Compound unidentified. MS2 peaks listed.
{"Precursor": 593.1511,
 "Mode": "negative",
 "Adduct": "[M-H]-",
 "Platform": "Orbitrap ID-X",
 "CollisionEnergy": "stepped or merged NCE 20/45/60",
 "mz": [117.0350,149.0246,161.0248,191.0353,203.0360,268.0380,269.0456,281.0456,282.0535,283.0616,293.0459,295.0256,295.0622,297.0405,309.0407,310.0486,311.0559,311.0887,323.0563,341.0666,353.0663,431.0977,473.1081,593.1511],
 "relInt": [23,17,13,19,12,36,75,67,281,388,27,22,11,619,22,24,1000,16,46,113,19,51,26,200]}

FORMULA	C27H30O15
CLASS	Phenylpropanoids and polyketides > Flavonoids
GROUPS	phenol; alcohol; glycoside; benzene ring
SMILES	O=c1cc(-c2ccc(O)cc2)oc2cc(OC3OC(CO)C(O)C(O)C3O)c(C3OC(CO)C(O)C(O)C3O)c(O)c12
NAME	Saponarin
REPORTED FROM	Plagiomnium cuspidatum, Hordeum vulgare, Bryonia dioica, Bryonia alba
